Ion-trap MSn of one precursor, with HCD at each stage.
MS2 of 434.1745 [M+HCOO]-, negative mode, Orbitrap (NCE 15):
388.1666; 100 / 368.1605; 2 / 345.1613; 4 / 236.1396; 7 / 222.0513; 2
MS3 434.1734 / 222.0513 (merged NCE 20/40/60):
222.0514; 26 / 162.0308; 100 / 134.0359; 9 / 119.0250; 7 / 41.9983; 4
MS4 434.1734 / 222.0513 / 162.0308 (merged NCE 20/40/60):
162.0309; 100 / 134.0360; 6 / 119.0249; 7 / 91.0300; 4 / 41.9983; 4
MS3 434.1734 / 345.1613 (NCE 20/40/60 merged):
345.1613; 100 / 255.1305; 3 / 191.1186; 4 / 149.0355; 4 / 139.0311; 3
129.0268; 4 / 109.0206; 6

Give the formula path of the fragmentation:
C18H26F2N3O7-, minus C9H18F2O3 gives C9H8N3O4-, minus C2H4O2 gives C7H4N3O2-
C18H26F2N3O7-, minus C2H3NO3 gives C16H23F2N2O4-
Deduce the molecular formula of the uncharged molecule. C17H25F2N3O5. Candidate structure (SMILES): CCCC(CCC)C(=O)Nc1ccn(C2OC(CO)C(O)C2(F)F)c(=O)n1.
